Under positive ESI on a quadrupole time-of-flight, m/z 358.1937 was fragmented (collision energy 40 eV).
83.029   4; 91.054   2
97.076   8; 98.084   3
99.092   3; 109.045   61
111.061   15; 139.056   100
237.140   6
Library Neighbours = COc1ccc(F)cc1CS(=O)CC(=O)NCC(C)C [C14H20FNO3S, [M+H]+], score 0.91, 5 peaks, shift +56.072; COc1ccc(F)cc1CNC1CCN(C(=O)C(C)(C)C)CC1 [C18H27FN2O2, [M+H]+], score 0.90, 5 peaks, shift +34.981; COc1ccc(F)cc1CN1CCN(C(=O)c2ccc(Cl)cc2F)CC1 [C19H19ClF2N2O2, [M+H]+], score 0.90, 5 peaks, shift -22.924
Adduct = [M+H]+
Formula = C20H24FN3O2
Fragments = 237.140 C13H18FN2O+, 139.056 C8H8FO+, 111.061 C7H8F+, 109.045 C7H6F+, 99.092 C5H11N2+, 97.076 C5H9N2+, 83.029 C5H4F+
Groups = amide, methoxy, tertiary amine, benzene ring, piperazine, aryl fluoride
Smiles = COc1ccc(F)cc1CN1CCN(CC(=O)Nc2ccccc2)CC1
